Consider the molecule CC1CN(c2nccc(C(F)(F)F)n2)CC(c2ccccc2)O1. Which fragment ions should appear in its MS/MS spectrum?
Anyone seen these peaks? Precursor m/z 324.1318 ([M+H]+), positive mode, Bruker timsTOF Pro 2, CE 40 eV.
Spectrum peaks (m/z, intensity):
91.0551/240, 128.0625/1000, 143.0866/396, 144.0379/212, 164.0445/253 "C5H5F3N3+", 176.0436/458 "C6H5F3N3+", 204.0752/402 "C8H9F3N3+", 276.0758/261 "C14H9F3N3+"
CCS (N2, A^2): 173.7
